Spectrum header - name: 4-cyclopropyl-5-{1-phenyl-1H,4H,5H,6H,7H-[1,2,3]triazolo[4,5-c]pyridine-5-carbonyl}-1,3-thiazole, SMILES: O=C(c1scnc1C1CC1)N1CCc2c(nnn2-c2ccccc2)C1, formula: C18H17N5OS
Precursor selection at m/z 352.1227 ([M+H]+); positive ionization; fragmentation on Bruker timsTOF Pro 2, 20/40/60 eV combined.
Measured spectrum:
{"productMz": [97.011, 117.058, 124.022, 128.058, 129.070, 130.066, 152.017, 154.066, 156.081, 181.044, 295.079, 352.123], "y": [0.92, 0.09, 0.72, 0.17, 0.10, 0.18, 1.00, 0.08, 0.55, 0.11, 0.18, 0.71]}
Collision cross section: 185.9
